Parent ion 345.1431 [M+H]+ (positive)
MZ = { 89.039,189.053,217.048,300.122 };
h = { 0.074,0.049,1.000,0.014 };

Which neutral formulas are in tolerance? C8H22Cl2N10O (+0.9 ppm), C16H19F3N2O3 (+3.0 ppm), C14H30ClO3PS (+4.8 ppm), C24H18F2 (-5.3 ppm), C12H26FN2O4PS (+6.8 ppm); 71 CHNOPSFCl formulas within 10 ppm. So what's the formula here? C16H19F3N2O3. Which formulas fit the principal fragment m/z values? 217.048 C10H8F3O2+; 189.053 C9H8F3O+; 89.039 C7H5+. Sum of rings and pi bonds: 7. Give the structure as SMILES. NC(=O)C1CCCN(C(=O)c2ccc(COCC(F)(F)F)cc2)C1. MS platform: Bruker timsTOF Pro 2. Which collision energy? 40 eV. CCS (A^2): 180.0.
